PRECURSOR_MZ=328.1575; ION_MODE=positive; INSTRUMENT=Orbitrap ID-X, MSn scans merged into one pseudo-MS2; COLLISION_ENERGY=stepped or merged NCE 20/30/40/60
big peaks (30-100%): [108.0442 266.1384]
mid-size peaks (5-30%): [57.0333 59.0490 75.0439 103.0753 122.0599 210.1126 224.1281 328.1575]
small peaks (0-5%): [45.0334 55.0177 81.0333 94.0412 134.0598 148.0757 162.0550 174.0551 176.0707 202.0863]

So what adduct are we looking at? [M]+. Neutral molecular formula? C16H26NO4S+. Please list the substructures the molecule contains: amide; alcohol; benzene ring. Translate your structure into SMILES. CCOCC(O)COc1ccc(NC(=O)CC[S+](C)C)cc1. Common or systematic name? Suplatast.
